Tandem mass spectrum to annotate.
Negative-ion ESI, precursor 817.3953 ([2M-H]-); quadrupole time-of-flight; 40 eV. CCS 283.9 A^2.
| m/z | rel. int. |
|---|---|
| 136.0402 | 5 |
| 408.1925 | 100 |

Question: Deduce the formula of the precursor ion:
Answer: C46H53N6O8-
Question: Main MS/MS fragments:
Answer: 408.1925 C23H26N3O4-, 136.0402 C7H6NO2-
Question: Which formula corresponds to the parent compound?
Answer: C23H27N3O4
Question: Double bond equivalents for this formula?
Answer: 12
Question: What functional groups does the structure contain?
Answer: amide; phenol; benzene ring; piperidine
Question: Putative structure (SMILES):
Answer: NC(=O)CC1CCCN(C(=O)CC(NC(=O)c2ccc(O)cc2)c2ccccc2)C1
